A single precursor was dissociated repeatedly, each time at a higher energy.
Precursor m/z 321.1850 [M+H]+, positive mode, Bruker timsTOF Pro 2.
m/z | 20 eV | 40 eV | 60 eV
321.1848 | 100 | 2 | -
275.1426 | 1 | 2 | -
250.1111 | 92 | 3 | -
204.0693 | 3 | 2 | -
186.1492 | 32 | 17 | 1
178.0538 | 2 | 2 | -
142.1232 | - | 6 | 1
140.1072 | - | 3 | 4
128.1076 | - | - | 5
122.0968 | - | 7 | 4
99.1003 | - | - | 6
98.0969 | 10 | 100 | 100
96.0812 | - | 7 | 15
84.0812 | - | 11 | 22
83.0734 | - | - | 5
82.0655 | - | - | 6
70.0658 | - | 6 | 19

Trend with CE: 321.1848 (C14H29N2O4S+) dominant early, 98.0969 (C6H12N+) dominant late.
{"fragments": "250.1111 C10H20NO4S+, 186.1492 C10H20NO2+, 98.0969 C6H12N+, 96.0812 C6H10N+, 84.0812 C5H10N+, 70.0658 C4H8N+", "formula": "C14H28N2O4S", "smiles": "CCOCC(O)CN1CCC(S(=O)(=O)N2CCCC2)CC1"}
